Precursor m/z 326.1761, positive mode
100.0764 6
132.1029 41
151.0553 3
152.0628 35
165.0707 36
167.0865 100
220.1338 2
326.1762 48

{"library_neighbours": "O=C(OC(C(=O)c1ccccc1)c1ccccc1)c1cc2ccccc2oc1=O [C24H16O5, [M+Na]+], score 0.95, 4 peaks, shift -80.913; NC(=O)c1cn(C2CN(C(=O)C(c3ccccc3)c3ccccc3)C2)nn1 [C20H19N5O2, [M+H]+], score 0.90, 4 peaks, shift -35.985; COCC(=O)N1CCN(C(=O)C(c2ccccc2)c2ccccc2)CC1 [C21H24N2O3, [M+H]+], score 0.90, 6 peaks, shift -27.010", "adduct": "[M+H]+", "candidate_formulas": "C20H23NO3 (+3.2 ppm), C18H25F2NS (+3.8 ppm), C12H28ClN5OS (-4.6 ppm), C14H24N5O2P (+6.3 ppm), C17H27NO3S (-7.2 ppm); 28 CHNOPSFCl formulas within 10 ppm", "formula": "C20H23NO3", "fragments": "167.0865 C13H11+; 165.0707 C13H9+; 132.1029 C6H14NO2+", "smiles": "COC1CN(C(=O)C(c2ccccc2)c2ccccc2)CC1OC", "instrument": "Bruker timsTOF Pro 2", "collision_energy": "20/40/60 eV combined", "ccs": "177.0"}
